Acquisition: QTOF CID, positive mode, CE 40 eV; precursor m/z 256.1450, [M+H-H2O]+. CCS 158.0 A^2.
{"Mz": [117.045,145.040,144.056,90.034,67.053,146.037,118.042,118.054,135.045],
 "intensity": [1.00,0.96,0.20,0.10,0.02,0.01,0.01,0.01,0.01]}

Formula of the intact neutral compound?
C15H19N3O2
MS2 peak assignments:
145.040 C8H5N2O+; 144.056 C8H6N3+; 117.045 C7H5N2+
What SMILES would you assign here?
O=C(NCC(CO)C1CCC1)c1cc2cccn2cn1
